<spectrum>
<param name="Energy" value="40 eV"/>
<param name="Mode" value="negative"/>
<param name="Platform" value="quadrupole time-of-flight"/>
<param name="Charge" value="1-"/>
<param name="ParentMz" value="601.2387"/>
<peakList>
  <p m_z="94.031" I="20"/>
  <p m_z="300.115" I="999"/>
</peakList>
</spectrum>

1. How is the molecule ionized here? [2M-H]-
2. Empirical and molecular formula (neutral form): C16H16FN3O2
3. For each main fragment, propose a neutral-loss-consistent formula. 300.115 C16H15FN3O2-
4. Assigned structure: O=C(Nc1cc(F)cc(N2CCCC2)c1)c1ccc(O)nc1
